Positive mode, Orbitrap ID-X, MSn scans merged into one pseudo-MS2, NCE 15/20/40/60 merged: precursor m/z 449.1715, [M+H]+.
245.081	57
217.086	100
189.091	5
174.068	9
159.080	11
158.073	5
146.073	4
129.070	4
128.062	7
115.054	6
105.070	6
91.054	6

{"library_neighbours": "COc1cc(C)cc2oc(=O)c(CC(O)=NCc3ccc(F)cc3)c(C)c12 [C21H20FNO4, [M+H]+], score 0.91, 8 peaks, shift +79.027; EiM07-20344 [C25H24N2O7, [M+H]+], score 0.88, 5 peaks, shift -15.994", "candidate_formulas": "C19H30Cl2N4O4 (-0.4 ppm), C26H20N6O2 (-1.2 ppm), C25H24N2O6 (+1.8 ppm); 124 CHNOPSFCl formulas within 5 ppm", "formula": "C25H24N2O6", "fragments": "245.081 C14H13O4+, 217.086 C13H13O3+, 159.080 C11H11O+", "rdbe": "15", "name": "EiM07-29535", "smiles": "COc1cc(C)cc2oc(=O)c(CC(=O)NC(Cc3c[nH]c4ccccc34)C(=O)O)c(C)c12"}
